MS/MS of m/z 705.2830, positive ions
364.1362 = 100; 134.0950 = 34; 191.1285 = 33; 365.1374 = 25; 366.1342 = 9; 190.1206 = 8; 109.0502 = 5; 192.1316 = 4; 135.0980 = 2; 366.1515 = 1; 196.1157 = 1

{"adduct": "[2M+Na]+", "formula": "C17H24FNO3S", "precursor_ion": "C34H48F2N2NaO6S2+", "smiles": "O=S(=O)(Cc1cccc(F)c1)C(C)C(=O)N(C)C1CCCCC1", "name": "N-cyclohexyl-2-[(3-fluorophenyl)methanesulfonyl]-N-methylpropanamide", "instrument": "Bruker timsTOF Pro 2", "collision_energy": "60 eV", "ccs": "264.6"}
